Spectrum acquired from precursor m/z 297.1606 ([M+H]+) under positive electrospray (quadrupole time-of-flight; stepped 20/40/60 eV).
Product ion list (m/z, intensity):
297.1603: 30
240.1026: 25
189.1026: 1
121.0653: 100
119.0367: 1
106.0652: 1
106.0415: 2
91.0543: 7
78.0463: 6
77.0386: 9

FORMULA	C18H20N2O2
SMILES	C=CCNC(=O)c1ccc(NCc2ccc(OC)cc2)cc1
NAME	4-{[(4-methoxyphenyl)methyl]amino}-N-(prop-2-en-1-yl)benzamide
